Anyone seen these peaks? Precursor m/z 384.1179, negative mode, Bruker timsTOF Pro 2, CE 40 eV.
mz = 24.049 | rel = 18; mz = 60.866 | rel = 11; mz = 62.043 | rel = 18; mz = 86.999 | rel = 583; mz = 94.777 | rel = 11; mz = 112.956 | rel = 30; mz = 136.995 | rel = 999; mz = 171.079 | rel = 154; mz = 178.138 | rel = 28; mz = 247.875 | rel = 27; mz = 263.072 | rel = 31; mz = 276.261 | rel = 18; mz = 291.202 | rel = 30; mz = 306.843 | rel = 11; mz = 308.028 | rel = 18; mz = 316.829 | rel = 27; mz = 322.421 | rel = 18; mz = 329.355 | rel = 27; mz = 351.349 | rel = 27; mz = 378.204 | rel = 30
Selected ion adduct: [M-H]-. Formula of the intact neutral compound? C17H18F3N3O4. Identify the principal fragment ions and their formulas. 136.995 C3F3N2O-. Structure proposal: COC1(CNC(=O)c2cccc(-c3noc(C(F)(F)F)n3)c2)CCOCC1. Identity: N-[(4-methoxyoxan-4-yl)methyl]-3-[5-(trifluoromethyl)-1,2,4-oxadiazol-3-yl]benzamide.
